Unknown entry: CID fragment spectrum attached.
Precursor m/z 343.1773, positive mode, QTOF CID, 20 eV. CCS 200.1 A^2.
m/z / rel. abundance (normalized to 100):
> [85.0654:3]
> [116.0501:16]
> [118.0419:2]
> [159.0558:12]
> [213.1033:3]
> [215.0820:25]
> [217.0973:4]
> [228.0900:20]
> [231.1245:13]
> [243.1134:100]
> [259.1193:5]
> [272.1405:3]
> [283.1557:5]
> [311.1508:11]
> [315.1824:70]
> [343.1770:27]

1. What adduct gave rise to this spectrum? [M+H]+
2. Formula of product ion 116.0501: C8H6N+
3. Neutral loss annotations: CO (carbon monoxide) to 315.1824
4. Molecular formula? C18H22N4O3
5. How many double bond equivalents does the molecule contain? 10
6. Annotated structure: COC1(c2noc(-c3ccc(CN4CCNC(=O)C4)cc3)n2)CCC1
